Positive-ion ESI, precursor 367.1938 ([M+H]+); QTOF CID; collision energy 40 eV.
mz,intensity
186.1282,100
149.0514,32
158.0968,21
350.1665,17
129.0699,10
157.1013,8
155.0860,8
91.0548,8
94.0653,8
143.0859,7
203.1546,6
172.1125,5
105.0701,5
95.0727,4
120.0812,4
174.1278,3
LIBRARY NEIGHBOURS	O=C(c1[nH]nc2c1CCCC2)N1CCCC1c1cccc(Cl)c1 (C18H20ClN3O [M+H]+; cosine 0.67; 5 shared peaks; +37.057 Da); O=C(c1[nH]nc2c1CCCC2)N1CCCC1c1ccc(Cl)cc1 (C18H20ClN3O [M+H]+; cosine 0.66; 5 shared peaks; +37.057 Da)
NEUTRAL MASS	366.1856
FORMULA	C21H23FN4O
NEUTRAL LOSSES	H3N (ammonia) to 350.1665
SMILES	NCC1(c2ccccc2)CCN(Cc2nc(-c3ccc(F)cc3)no2)CC1
NAME	1-(1-{[3-(4-fluorophenyl)-1,2,4-oxadiazol-5-yl]methyl}-4-phenylpiperidin-4-yl)methanamine
